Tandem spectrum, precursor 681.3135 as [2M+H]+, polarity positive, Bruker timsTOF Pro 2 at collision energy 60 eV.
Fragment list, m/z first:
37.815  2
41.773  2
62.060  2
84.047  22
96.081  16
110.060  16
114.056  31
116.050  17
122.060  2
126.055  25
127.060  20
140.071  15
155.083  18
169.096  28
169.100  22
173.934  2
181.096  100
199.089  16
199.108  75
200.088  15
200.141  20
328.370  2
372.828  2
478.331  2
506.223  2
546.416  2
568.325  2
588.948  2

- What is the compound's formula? C18H20N4O3
- Peak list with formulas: 181.096 C9H13N2O2+, 169.096 C8H13N2O2+, 114.056 C5H8NO2+
- What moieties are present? amide, lactam, nitrile, benzene ring
- 2D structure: CNC(=O)C1CC(=O)N(C2CN(C(=O)Cc3cccc(C#N)c3)C2)C1
